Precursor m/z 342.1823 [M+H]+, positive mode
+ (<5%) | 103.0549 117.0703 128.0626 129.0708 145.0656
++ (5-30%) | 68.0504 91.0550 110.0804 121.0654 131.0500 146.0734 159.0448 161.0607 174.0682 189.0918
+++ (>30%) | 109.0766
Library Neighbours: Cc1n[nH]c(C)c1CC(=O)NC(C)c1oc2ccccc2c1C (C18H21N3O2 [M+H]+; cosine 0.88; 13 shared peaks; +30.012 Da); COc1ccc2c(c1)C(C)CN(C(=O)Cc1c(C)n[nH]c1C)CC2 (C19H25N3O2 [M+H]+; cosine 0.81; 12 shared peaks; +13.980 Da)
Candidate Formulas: C17H28NO4P (-1.7 ppm), C19H23N3O3 (+3.2 ppm), C17H20FN7 (-4.1 ppm), C13H28ClN3O5 (+9.6 ppm); 40 CHNOPSFCl formulas within 10 ppm
Formula: C19H23N3O3
Fragments: 189.0918 C12H13O2+, 161.0607 C10H9O2+, 146.0734 C8H8N3+, 131.0500 C9H7O+, 109.0766 C6H9N2+
Smiles: COc1ccc2oc(C(C)NC(=O)Cc3c(C)n[nH]c3C)c(C)c2c1
Instrument: Bruker timsTOF Pro 2
Collision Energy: 60 eV
Ccs: 179.3
